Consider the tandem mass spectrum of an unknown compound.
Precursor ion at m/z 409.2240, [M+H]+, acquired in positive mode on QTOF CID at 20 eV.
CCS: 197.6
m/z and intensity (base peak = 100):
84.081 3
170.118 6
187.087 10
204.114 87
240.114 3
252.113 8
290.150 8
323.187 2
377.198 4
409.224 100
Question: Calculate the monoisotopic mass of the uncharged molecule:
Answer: 408.2161
Question: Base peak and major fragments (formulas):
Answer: 290.150 C15H20N3O3+, 252.113 C15H14N3O+, 204.114 C11H14N3O+, 187.087 C11H11N2O+, 170.118 C9H16NO2+
Question: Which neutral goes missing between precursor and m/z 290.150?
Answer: C8H9N
Question: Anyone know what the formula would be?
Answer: C23H28N4O3
Question: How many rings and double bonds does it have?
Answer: 12
Question: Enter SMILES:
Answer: COCCC(=O)N1CCC(Nc2ncccc2C(=O)N2CCc3ccccc32)CC1
